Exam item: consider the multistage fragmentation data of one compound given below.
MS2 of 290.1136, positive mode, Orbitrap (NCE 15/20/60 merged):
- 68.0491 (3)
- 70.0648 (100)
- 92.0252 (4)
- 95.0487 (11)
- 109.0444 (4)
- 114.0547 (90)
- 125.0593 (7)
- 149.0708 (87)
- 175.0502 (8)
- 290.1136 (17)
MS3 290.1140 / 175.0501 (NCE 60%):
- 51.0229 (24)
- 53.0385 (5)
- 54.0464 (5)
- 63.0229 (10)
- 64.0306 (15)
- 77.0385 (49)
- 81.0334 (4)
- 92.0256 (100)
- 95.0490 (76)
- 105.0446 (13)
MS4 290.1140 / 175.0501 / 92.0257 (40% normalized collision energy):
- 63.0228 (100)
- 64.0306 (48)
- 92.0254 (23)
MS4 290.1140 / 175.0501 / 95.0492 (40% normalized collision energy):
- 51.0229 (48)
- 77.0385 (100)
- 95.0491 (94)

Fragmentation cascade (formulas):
C14H16N3O4+, minus C5H9NO2 gives C9H7N2O2+, minus C3H3N2O gives C6H4O+
C14H16N3O4+, minus C5H9NO2 gives C9H7N2O2+, minus C3N2O gives C6H7O+
What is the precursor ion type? [M+H]+. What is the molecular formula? C14H15N3O4. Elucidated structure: COc1cccc(-c2noc(N3CCCC3C(=O)O)n2)c1.
